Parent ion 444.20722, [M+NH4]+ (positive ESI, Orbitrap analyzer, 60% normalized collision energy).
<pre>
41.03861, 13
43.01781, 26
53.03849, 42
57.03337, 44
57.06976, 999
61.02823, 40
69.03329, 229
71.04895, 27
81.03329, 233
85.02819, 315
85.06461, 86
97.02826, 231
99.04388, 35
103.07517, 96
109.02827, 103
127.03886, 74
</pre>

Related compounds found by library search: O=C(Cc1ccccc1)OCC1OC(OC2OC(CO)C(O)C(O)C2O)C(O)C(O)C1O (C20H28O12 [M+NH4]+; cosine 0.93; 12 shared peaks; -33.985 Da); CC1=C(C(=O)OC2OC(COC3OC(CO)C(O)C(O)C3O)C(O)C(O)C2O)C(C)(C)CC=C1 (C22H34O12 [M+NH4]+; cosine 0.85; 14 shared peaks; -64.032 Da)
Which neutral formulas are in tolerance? C17H30O12 (-0.8 ppm), C10H29F2N8O4PS (-1.0 ppm), C14H22F4N8O3 (-4.0 ppm); 85 CHNOPSFCl formulas within 5 ppm
Proposed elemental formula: C17H30O12
Main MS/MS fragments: 97.02826 C5H5O2+, 85.02819 C4H5O2+, 81.03329 C5H5O+, 69.03329 C4H5O+, 57.06976 C4H9+
